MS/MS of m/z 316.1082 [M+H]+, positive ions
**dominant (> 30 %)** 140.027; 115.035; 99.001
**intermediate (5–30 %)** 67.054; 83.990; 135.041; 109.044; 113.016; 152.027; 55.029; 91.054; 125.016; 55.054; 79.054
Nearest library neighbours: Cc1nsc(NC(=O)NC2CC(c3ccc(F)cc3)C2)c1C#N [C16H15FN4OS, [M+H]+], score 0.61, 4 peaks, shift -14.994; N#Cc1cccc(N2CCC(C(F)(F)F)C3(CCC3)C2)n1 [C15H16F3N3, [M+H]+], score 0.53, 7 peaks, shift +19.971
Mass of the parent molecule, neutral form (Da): 315.1017
Elemental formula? C14H16F3N3S
Key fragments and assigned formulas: 152.027 C6H6N3S+, 140.027 C5H6N3S+, 135.041 C6H6F3+, 115.035 C6H5F2+, 113.016 C4H5N2S+, 109.044 C7H6F+, 91.054 C7H7+, 67.054 C5H7+
What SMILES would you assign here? Cc1nsc(N2CCC(C(F)(F)F)C3(CCC3)C2)c1C#N
Which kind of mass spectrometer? Orbitrap ID-X
Collision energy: 60% (normalized)
